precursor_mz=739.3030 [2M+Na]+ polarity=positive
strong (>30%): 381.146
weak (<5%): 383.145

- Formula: C19H23ClN4O
- Which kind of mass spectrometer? Bruker timsTOF Pro 2
- Collision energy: stepped 20/40/60 eV
- Collision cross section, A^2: 293.2
